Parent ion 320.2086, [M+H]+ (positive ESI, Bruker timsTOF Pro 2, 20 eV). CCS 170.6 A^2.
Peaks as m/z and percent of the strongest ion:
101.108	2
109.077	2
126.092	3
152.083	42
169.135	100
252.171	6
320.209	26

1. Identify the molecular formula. C16H25N5O2
2. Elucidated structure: O=C(NCCCn1cccn1)N1CCCN(C(=O)C2CC2)CC1
3. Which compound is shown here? 4-cyclopropanecarbonyl-N-[3-(1H-pyrazol-1-yl)propyl]-1,4-diazepane-1-carboxamide
